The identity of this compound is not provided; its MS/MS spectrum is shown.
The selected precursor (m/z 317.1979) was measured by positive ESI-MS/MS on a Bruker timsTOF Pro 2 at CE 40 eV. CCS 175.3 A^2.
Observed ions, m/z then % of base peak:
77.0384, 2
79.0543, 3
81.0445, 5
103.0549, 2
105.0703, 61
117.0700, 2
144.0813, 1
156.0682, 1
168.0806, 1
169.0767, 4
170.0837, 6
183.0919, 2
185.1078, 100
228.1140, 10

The [M+H]+ assignment implies a neutral mass of 317.1979 - 1.0073 = 316.1906 Da.
Entry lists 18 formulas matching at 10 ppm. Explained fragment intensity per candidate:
C8H26FN8O2P +1.9 ppm, 59%
C17H24N4O2 +2.2 ppm, 100%
C10H21FN10O +7.1 ppm, 99%
C12H22F2N8 -9.3 ppm, 93%
In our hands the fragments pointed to C17H24N4O2: +2.2 ppm, RDBE 8.
Key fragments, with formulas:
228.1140 C13H14N3O+, loss of C4H11NO
185.1078 C12H13N2+, loss of C5H12N2O2
170.0837 C11H10N2+, loss of C6H15N2O2
169.0767 C11H9N2+, loss of C6H16N2O2
105.0703 C8H9+, loss of C9H16N4O2
81.0445 C4H5N2+, loss of C13H20N2O2
79.0543 C6H7+, loss of C11H18N4O2
Fragment-to-structure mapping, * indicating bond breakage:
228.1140 *C(=O)NCc1nccn1CCc1ccccc1
185.1078 *Cc1nccn1CCc1ccccc1
170.0837 *c1nccn1CCc1ccccc1
169.0767 *c1nccn1CCc1ccccc1
Solution: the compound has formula C17H24N4O2 and SMILES c1cccc(CCn2ccnc2CNC(=O)NCC(C)(C)O)c1.
